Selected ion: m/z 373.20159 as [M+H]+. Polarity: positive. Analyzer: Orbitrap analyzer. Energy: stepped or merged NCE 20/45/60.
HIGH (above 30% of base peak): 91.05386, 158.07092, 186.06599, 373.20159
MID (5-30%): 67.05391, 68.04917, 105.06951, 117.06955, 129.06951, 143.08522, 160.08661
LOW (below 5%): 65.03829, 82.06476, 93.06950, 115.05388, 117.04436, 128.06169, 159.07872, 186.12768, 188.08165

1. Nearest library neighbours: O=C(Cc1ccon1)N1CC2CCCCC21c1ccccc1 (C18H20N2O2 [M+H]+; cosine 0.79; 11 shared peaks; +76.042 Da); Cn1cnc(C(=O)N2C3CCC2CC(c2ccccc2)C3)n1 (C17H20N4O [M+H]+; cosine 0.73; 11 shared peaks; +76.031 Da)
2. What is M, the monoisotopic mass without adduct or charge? 372.1950
3. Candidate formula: C23H24N4O
4. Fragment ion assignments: 186.06599 C10H8N3O+, 160.08661 C9H10N3+, 158.07092 C9H8N3+, 129.06951 C10H9+, 105.06951 C8H9+, 91.05386 C7H7+, 68.04917 C4H6N+, 67.05391 C5H7+
5. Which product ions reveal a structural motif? 91.05386 = benzyl/tropylium
6. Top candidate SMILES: Cc1nc(-c2ccc(C(=O)N3C4CCC3CC(c3ccccc3)C4)cc2)n[nH]1
